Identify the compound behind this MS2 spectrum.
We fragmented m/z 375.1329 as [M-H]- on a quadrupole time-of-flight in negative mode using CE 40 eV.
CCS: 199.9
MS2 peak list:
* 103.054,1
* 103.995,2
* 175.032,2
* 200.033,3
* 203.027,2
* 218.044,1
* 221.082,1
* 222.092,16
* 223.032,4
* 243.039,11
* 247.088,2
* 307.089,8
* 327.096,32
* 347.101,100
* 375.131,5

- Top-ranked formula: C20H19F3N2O2
- Predicted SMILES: O=C(NCC(F)(F)F)c1ccc(NC(=O)c2ccc(C3CCC3)cc2)cc1
- What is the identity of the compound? 4-cyclobutyl-N-{4-[(2,2,2-trifluoroethyl)carbamoyl]phenyl}benzamide
